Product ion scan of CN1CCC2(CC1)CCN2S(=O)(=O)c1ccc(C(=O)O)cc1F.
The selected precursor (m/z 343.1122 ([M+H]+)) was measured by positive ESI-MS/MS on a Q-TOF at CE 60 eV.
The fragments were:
83.030:100 139.020:37[C7H4FO2+] 202.981:17[C7H4FO4S+] 122.097:17 127.019:13 96.081:11[C6H10N+] 94.065:9[C6H8N+] 82.066:8[C5H8N+] 155.015:8 79.055:7 111.025:6[C6H4FO+] 108.081:6[C7H10N+] 112.113:4[C7H14N+] 93.015:4[C6H2F+] 110.096:4[C7H12N+] 80.050:3
Collision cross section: 173.5
